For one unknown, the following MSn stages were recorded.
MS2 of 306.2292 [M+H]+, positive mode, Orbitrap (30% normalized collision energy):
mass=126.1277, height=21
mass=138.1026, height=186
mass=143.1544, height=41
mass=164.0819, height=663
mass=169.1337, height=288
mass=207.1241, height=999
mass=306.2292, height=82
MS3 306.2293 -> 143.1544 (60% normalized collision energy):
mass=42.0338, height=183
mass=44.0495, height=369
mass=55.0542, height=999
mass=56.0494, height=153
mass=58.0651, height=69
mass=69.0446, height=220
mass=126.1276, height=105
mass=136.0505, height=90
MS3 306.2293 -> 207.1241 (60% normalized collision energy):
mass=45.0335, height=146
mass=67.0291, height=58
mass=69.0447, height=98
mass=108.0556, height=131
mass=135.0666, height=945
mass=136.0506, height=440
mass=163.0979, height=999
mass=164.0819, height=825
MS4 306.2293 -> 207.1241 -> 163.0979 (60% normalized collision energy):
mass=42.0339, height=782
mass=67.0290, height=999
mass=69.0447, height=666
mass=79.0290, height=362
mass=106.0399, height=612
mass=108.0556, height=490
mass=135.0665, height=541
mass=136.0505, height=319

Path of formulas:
C16H28N5O+ -(C8H9N3O)-> C8H19N2+
C16H28N5O+ -(C6H13N)-> C10H15N4O+ -(C2H4O)-> C8H11N4+
{"formula": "C16H27N5O", "smiles": "Cc1nn2c(c1C(=O)NCCN1CCCC(C)C1)NCCC2"}
